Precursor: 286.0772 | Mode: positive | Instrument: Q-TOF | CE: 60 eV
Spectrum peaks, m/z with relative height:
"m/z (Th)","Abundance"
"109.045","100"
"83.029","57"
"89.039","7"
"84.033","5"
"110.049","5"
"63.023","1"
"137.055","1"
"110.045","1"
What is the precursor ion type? [M+H]+. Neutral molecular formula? C10H12FN5O2S. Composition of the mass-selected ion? C10H13FN5O2S+. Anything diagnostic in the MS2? 109.045 = fluorobenzyl. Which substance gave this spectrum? 4-fluoro-3-methyl-N-[(1-methyl-1H-1,2,3,4-tetrazol-5-yl)methyl]benzene-1-sulfonamide. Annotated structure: Cc1cc(S(=O)(=O)NCc2nnnn2C)ccc1F.
